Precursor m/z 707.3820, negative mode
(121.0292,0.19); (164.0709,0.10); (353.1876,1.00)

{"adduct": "[2M-H]-", "formula": "C21H26N2O3", "smiles": "CC(C)(CNC(=O)N1CCOc2cc(O)ccc2C1)Cc1ccccc1", "name": "N-(2,2-dimethyl-3-phenylpropyl)-8-hydroxy-2,3,4,5-tetrahydro-1,4-benzoxazepine-4-carboxamide", "instrument": "Bruker timsTOF Pro 2", "collision_energy": "40 eV", "ccs": "276.5"}
